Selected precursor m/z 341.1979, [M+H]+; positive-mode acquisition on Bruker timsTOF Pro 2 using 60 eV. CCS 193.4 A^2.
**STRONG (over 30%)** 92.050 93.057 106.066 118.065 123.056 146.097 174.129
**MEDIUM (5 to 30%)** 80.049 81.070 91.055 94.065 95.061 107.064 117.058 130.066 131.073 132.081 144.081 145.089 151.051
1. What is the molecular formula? C19H24N4O2
2. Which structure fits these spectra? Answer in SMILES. Cc1nc(C(=O)NC(c2cccnc2)C2CCCCC2)c(=O)[nH]c1C
3. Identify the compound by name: N-[cyclohexyl(pyridin-3-yl)methyl]-5,6-dimethyl-3-oxo-3,4-dihydropyrazine-2-carboxamide
